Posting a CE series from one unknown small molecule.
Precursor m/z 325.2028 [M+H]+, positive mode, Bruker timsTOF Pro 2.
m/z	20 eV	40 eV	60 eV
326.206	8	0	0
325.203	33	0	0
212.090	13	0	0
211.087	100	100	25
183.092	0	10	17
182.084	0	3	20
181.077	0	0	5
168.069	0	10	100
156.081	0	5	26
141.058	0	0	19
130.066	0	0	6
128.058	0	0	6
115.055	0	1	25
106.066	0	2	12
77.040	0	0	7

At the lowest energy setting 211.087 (C13H11N2O+) is the base peak; at the highest, 168.069 (C11H8N2+) is.
What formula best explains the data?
C19H24N4O
Resolved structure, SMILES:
CN1CCC(NC(=O)c2ccc(N(C)c3ccccc3)nc2)CC1
Compound:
6-[methyl(phenyl)amino]-N-(1-methylpiperidin-4-yl)pyridine-3-carboxamide
